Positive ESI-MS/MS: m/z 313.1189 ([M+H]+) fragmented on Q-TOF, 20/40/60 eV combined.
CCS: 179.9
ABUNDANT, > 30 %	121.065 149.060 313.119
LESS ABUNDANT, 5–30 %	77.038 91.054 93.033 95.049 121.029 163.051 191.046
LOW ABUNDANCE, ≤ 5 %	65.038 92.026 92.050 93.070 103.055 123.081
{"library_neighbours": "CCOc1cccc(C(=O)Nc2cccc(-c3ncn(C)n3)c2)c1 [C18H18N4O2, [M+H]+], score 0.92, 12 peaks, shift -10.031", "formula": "C17H16N2O4", "precursor_ion": "C17H17N2O4+", "fragments": "191.046 C9H7N2O3+, 163.051 C8H7N2O2+, 149.060 C9H9O2+, 121.065 C8H9O+, 121.029 C7H5O2+, 93.033 C6H5O+, 91.054 C7H7+, 77.038 C6H5+", "diagnostic_ions": "77.038 = phenyl", "smiles": "o1c(=O)n(C)c2ccc(NC(=O)c3cccc(OCC)c3)cc12"}
